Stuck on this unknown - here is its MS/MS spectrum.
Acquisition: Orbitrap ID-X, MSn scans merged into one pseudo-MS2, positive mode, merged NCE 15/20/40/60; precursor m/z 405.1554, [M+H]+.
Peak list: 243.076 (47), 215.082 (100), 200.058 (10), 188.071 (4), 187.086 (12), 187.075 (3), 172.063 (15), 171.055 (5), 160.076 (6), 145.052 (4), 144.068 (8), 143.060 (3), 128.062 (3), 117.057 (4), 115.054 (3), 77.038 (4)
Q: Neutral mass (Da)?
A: 404.1485
Q: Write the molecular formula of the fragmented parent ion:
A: C22H21N4O4+
Q: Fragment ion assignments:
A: 215.082 C12H11N2O2+; 187.086 C11H11N2O+; 172.063 C10H8N2O+
Q: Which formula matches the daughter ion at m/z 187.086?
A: C11H11N2O+
Q: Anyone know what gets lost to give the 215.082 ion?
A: C10H10N2O2
Q: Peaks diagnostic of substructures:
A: 77.038 = phenyl
Q: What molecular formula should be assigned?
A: C22H20N4O4
Q: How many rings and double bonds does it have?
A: 15
Q: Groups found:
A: methoxy, benzene ring
Q: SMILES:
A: O(CC)c1ccc(-c2noc(Cn3nc(-c4cccc(OC)c4)ccc3=O)n2)cc1
Q: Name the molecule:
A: 2-{[3-(4-ETHOXYPHENYL)-1,2,4-OXADIAZOL-5-YL]METHYL}-6-(3-METHOXYPHENYL)-2,3-DIHYDROPYRIDAZIN-3-ONE
